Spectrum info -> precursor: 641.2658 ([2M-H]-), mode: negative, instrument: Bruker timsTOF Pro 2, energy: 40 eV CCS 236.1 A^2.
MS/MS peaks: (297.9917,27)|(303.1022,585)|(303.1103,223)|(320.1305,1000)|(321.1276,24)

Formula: C13H19N7OS
Precursor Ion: C26H37N14O2S2-
Smiles: NCCc1nc(C(=O)N2CCCC(Cc3nnn[nH]3)C2)cs1
